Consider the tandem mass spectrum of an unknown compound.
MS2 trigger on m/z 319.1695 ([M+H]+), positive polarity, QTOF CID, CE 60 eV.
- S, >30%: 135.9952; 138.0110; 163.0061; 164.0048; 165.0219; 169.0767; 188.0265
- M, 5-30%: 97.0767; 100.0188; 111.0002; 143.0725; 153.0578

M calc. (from [M+H]+): 319.1695 - 1.0073 = 318.1622 Da
Of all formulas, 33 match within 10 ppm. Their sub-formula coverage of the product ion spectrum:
C12H20F2N6O2 +2.0 ppm, 54%
C14H26N2O4S +2.8 ppm, 48%
C17H23ClN4 +3.5 ppm, 91%
C15H19FN6O +5.6 ppm, 60%
Alternative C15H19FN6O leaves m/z 163.0061 unexplained; C17H23ClN4 annotates it as C8H4ClN2+.
Fragment-based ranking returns C17H23ClN4; error = +3.5 ppm, RDBE = 8.
Here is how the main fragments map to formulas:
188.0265 C11H7ClN+, loss of C6H17N3
169.0767 C11H9N2+, loss of C6H15ClN2
165.0219 C8H6ClN2+, loss of C9H18N2
163.0061 C8H4ClN2+, loss of C9H20N2
138.0110 C7H5ClN+, loss of C10H19N3
135.9952 C7H3ClN+, loss of C10H21N3
97.0767 C5H9N2+, loss of C12H15ClN2
Compound: CCN1CCN(C2CCN(c3cc(Cl)ccc3C#N)C2)CC1; Formula: C17H23ClN4
No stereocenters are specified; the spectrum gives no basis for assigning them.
